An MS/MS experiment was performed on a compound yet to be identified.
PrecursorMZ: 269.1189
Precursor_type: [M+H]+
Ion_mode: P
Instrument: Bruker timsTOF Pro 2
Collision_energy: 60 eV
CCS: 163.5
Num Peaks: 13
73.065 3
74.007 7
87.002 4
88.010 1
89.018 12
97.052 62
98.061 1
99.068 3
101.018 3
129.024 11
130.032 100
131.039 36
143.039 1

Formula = C10H16N6OS
Smiles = n1nc(SCc2noc(CCCC)n2)n(C)c1N
